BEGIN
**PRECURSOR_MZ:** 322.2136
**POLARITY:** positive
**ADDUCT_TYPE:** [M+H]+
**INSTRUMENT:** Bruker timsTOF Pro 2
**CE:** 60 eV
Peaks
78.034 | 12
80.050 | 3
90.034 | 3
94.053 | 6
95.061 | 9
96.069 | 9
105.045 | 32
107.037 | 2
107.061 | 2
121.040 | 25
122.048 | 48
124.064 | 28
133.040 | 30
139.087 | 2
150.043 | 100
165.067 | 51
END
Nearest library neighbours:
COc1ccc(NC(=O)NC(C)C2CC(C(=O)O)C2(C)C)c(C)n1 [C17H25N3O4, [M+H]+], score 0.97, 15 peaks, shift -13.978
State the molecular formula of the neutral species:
C17H27N3O3
Annotate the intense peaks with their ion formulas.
165.067 C8H9N2O2+; 150.043 C7H6N2O2+; 122.048 C6H6N2O+
Tentative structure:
COc1ccc(NC(=O)NC2CCOC(CC(C)C)C2)c(C)n1
